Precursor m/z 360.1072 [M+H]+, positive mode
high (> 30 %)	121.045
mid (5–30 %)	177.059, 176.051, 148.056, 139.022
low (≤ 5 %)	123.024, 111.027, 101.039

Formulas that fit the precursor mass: C13H26ClNO4S2 (+2.1 ppm), C19H18FNO3S (+2.2 ppm), C9H16F3N7O3S (+3.3 ppm), C12H18F4N3O3P (-6.3 ppm); 95 CHNOPSFCl formulas within 10 ppm
Best-fit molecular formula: C19H18FNO3S
Which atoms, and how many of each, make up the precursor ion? C19H19FNO3S+
Major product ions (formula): 176.051 C10H7FNO+, 148.056 C9H7FN+, 139.022 C7H7OS+, 101.039 C8H5+
Molecular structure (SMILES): c1(-c2nc(CS(=O)CCOc3ccccc3C)co2)ccc(F)cc1
Instrument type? Bruker timsTOF Pro 2
Which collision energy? 40 eV
Collision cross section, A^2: 176.9
